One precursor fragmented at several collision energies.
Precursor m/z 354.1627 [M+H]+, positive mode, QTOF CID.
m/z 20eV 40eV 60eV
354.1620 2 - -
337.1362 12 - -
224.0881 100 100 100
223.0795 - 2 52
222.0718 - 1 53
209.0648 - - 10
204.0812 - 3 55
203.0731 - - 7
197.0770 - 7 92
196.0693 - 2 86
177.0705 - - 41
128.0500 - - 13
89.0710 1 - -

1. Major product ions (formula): 337.1362 C20H18FN2O2+, 224.0881 C15H11FN+, 223.0795 C15H10FN+, 222.0718 C15H9FN+, 209.0648 C14H8FN+, 204.0812 C15H10N+, 128.0500 C9H6N+
2. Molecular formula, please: C20H20FN3O2
3. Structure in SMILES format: NC(=O)CCNC(=O)CCc1c(-c2ccccc2)[nH]c2ccc(F)cc12
